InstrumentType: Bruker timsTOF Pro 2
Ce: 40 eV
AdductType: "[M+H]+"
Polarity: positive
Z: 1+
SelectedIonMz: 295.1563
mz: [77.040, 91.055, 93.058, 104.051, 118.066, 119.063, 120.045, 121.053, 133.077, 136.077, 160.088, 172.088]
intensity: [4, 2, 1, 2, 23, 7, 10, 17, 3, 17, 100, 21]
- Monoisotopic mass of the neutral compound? 294.1481
- Determine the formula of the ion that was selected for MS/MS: C17H19N4O+
- For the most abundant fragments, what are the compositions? 172.088 C10H10N3+, 160.088 C9H10N3+, 118.066 C8H8N+
- Fragment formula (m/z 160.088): C9H10N3+
- Which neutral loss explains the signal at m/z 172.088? C7H9NO
- Diagnostic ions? 77.040 = phenyl
- Deduce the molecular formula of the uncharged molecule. C17H18N4O
- Equivalents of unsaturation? 11
- Structural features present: methoxy; aniline nitrogen; benzene ring
- Putative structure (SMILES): COc1ccccc1NCc1nnc(-c2ccccc2)n1C
